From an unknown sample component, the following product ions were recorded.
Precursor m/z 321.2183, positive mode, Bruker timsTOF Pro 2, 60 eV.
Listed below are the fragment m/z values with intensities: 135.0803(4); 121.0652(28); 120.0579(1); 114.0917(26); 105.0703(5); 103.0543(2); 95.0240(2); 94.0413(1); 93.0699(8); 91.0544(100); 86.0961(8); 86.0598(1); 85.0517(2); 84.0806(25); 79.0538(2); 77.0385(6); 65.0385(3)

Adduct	[M+H]+
Formula	C18H28N2O3
Smiles	CCN1CCOC(C(=O)NC(C)(C)Cc2ccccc2OC)C1
Name	4-ethyl-N-[1-(2-methoxyphenyl)-2-methylpropan-2-yl]morpholine-2-carboxamide
